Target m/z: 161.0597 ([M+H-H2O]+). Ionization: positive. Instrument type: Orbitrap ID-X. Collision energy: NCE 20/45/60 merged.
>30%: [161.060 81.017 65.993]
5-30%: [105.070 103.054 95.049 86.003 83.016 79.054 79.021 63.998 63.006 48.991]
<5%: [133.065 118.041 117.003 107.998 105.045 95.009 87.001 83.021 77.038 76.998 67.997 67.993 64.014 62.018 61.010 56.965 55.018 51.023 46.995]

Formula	C10H10O3
Smiles	Cc1cc2c(c(C(=O)O)c1)OCC2
